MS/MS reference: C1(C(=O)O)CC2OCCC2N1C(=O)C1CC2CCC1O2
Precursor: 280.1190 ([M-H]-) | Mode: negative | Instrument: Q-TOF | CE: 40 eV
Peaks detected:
(156.0669, 100) [C7H10NO3-] (188.1082, 15) [C12H14NO-] (170.0973, 13) [C12H12N-] (132.0822, 9) [C9H10N-] (218.1189, 4) [C13H16NO2-] (168.0814, 3) [C12H10N-] (123.0448, 3) [C7H7O2-] (95.0501, 2) [C6H7O-] (108.0455, 2) [C6H6NO-]
